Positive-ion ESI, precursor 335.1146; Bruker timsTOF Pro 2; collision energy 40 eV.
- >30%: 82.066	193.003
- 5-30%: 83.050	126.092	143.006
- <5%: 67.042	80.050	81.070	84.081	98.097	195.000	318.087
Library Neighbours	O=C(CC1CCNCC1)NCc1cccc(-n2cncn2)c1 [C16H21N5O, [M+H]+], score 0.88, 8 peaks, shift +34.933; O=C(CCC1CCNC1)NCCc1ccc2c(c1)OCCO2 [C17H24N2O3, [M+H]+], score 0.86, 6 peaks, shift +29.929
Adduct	[M+H]+
Neutral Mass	334.1060
Formula	C15H18ClF3N2O
Fragments	318.087 C15H16ClF3NO+, 193.003 C8H5ClF3+, 126.092 C7H12NO+, 83.050 C5H7O+, 82.066 C5H8N+
Smiles	O=C(CC1CCNCC1)NC(c1ccc(Cl)cc1)C(F)(F)F
Name	N-[1-(4-chlorophenyl)-2,2,2-trifluoroethyl]-2-(piperidin-4-yl)acetamide
